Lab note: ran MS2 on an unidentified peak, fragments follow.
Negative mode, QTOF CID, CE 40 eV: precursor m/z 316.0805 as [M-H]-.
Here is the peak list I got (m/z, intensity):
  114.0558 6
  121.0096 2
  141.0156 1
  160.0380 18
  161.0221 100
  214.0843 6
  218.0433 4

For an [M-H]- ion, the uncharged species has mass 316.0805 + 1.0073 = 317.0878 Da.
Taking C14H14F3NO4 from the 58 candidates at 10 ppm (+0.9 ppm error, RDBE 7).
Interpreting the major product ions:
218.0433 C9H7F3NO2-, loss of C5H6O2
214.0843 C11H11F3N-, loss of C3H2O4
161.0221 C7H4F3O-, loss of C7H9NO3
114.0558 C5H8NO2-, loss of C9H5F3O2
The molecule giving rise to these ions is O=C(O)C1CCN(C(=O)COc2cccc(C(F)(F)F)c2)C1 (C14H14F3NO4).
